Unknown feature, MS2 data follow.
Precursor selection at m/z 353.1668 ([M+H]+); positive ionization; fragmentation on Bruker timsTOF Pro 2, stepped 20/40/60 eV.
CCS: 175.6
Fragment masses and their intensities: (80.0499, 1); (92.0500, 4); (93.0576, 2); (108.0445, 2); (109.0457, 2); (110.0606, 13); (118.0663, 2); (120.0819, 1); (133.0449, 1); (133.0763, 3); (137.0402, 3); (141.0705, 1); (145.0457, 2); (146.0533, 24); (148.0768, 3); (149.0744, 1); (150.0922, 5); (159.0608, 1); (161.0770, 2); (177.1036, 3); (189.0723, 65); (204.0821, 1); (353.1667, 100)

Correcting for [M+H]+, the parent compound comes out at 353.1668 - 1.0073 = 352.1595 Da.
Of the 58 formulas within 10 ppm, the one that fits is C21H21FN2O2 (+2.3 ppm, RDBE 12).
How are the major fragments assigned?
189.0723 C12H10FO+, loss of C9H12N2O
146.0533 C10H7F+, loss of C11H15N2O2
133.0763 C8H9N2+, loss of C13H13FO2
92.0500 C6H6N+, loss of C15H16FNO2
Best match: (2R,3S)-N-{[5-(4-fluoro-2-methylphenyl)furan-2-yl]methyl}-2-(pyridin-3-yl)oxolan-3-amine (C21H21FN2O2), SMILES C1COC(c2cccnc2)C1NCc1ccc(-c2ccc(F)cc2C)o1
